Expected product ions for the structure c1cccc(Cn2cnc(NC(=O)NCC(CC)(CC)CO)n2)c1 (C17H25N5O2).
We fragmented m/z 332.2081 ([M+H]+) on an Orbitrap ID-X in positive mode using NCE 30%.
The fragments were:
m/e|norm. int.|Annotation
218.1040|0.17|C10H12N5O+
201.0773|0.75|C10H9N4O+
175.0981|0.42|C9H11N4+
132.1383|0.69|C7H18NO+
114.1277|0.17|C7H16N+
97.1011|0.06|C7H13+
91.0541|1.00|C7H7+
55.0542|0.05|C4H7+
